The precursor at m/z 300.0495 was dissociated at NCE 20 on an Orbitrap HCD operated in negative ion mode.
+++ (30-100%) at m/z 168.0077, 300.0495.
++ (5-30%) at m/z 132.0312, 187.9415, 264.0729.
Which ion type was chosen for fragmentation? [M-H]-. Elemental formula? C10H12ClN5O4. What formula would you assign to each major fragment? 264.0729 C10H10N5O4-, 168.0077 C5H3ClN5-, 132.0312 C5H2N5-. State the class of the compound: Nucleosides, nucleotides, and analogues > Purine nucleosides. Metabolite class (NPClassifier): Carbohydrates; Nucleosides; Purine nucleos(t)ides. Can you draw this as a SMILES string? Nc1nc(Cl)nc2c1ncn2C1OC(CO)C(O)C1O. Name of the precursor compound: 2-Chloroadenosine. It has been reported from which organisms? Ophiocordyceps sinensis.
